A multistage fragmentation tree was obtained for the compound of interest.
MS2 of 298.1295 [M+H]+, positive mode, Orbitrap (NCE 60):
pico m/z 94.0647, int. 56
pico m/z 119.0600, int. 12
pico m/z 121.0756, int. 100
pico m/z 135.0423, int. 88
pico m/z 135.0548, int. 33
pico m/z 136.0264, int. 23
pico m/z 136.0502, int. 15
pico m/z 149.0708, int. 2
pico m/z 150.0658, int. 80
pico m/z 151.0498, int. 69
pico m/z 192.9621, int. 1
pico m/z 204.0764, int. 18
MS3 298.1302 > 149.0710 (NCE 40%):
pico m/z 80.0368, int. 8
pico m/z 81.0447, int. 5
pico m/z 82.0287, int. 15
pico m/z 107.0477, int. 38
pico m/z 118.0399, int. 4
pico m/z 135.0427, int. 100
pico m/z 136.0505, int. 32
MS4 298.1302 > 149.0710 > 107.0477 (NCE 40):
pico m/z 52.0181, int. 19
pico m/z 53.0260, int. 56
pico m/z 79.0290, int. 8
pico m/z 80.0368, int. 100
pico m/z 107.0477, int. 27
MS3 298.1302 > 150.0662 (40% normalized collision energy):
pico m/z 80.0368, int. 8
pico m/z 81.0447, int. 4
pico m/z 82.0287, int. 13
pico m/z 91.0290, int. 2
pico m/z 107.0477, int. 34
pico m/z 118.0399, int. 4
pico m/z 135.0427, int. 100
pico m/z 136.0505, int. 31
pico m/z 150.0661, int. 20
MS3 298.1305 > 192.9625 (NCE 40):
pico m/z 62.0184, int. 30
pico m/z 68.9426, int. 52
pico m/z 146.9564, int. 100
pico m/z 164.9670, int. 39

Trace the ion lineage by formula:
C15H16N5O2+ -(C8H8N2O)-> C7H8N3O+
Formula	C15H15N5O2
Smiles	COc1ccc(-c2noc(C3CCc4[nH]ncc4C3)n2)cn1
